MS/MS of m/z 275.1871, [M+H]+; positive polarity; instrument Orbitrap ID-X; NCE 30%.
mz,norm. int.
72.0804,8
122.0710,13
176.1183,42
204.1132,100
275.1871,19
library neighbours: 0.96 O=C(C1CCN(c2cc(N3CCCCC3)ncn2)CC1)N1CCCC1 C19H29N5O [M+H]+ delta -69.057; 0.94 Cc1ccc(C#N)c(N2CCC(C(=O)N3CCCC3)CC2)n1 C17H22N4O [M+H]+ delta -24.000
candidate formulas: C15H22N4O (+1.7 ppm), C12H23FN4O2 (-2.5 ppm), C15H30S2 (+3.4 ppm), C13H27N2O2P (-4.3 ppm), C14H27ClN2O (-5.0 ppm)
formula: C15H22N4O
fragments: 204.1132 C11H14N3O+, 176.1183 C10H14N3+, 122.0710 C6H8N3+, 72.0804 C4H10N+
smiles: N1(c2nccc(C)n2)CCC(C(=O)N2CCCC2)CC1
